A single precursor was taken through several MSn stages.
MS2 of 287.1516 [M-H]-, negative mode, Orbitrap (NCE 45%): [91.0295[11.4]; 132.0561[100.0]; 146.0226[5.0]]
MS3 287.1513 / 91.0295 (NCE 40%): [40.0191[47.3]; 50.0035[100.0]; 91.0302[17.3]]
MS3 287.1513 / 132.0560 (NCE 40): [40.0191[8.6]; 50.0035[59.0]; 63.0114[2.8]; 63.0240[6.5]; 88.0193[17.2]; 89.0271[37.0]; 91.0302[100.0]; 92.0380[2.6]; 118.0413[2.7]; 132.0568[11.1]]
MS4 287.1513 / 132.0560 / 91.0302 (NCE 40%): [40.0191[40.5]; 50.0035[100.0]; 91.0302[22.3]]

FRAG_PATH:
C15H19N4O2-, minus C8H13NO2 gives C7H6N3-, minus C2H3N gives C5H3N2-
1. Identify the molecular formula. C15H20N4O2
2. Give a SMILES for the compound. Cc1nnc2ccc(C(=O)NC3CCOC(C)(C)C3)cn12
